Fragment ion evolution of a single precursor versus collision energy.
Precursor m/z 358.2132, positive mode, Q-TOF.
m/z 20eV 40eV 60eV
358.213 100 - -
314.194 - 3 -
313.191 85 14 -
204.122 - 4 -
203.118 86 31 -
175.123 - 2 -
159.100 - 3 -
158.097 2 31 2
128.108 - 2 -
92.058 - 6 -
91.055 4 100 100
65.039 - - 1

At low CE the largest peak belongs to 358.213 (C20H28N3O3+); by high CE, 91.055 (C7H7+) is largest.
1. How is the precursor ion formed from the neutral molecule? [M+H]+
2. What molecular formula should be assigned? C20H27N3O3
3. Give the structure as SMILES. NC(=O)C1CCC(C(=O)N2CCOCC3(CC3)C2)N1Cc1ccccc1
